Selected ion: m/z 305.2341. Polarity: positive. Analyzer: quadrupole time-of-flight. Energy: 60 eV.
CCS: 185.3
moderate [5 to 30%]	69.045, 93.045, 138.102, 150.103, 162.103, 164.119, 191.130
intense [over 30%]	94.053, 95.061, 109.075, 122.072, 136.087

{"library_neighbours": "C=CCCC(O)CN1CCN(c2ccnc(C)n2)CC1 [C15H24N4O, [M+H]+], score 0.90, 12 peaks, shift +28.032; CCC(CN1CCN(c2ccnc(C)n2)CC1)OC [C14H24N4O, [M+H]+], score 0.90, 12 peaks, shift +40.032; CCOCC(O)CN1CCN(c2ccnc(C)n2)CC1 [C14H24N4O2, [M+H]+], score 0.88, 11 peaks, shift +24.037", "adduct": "[M+H]+", "formula": "C17H28N4O", "fragments": "164.119 C9H14N3+, 150.103 C8H12N3+, 136.087 C7H10N3+, 122.072 C6H8N3+, 109.075 C6H9N2+, 95.061 C5H7N2+, 94.053 C5H6N2+, 93.045 C5H5N2+", "groups": "alcohol; tertiary amine; piperazine; pyrimidine", "name": "1-cyclohexyl-2-[4-(2-methylpyrimidin-4-yl)piperazin-1-yl]ethan-1-ol", "smiles": "Cc1nccc(N2CCN(CC(O)C3CCCCC3)CC2)n1"}
